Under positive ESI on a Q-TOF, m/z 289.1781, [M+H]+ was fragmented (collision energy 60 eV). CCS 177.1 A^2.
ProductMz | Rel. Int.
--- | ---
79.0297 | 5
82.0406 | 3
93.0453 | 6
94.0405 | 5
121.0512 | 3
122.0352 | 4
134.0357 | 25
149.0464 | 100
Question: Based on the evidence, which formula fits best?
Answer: C14H20N6O
Question: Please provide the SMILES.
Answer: C(C(C)C)C1CC1NC(=O)c1cnn(C)c1-n1cnnc1
Question: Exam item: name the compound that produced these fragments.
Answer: rac-1-methyl-N-[(1R,2R)-2-(2-methylpropyl)cyclopropyl]-5-(4H-1,2,4-triazol-4-yl)-1H-pyrazole-4-carboxamide
